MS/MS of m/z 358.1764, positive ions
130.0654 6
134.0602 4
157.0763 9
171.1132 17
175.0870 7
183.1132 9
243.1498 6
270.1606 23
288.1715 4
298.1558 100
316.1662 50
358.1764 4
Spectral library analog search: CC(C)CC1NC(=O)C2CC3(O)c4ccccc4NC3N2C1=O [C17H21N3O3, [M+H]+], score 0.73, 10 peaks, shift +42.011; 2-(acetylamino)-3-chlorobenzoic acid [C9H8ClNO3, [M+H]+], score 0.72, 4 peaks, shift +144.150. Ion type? [M+H]+. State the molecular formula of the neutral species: C19H23N3O4. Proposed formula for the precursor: C19H24N3O4+. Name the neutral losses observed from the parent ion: C2H2O (ketene) to 316.1662. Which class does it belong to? Indoles and derivatives / Pyrroloindoles. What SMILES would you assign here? CC(=O)N1c2ccccc2C2(O)CC3C(=O)NC(CC(C)C)C(=O)N3C12. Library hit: Protubonine A. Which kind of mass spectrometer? Orbitrap ID-X. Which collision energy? 30% (normalized).
